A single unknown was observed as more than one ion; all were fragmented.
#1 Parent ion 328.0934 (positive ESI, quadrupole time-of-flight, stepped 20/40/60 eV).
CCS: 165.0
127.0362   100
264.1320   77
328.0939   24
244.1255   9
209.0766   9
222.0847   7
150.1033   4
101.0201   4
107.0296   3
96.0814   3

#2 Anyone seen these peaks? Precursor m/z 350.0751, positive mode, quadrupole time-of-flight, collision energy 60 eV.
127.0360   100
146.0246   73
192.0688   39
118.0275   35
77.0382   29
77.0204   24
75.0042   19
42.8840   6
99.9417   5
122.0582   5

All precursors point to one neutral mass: 327.0861 from 328.0934 as [M+H]+; 327.0859 from 350.0751 as [M+Na]+.
Question: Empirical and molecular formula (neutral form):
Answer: C14H15F2N3O2S
Question: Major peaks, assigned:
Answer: from the [M+H]+ precursor, 127.0362 C7H5F2+; 107.0296 C7H4F+
Question: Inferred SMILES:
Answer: c1(F)ccc(CS(=O)(=O)c2nnc3n2CCCCC3)c(F)c1
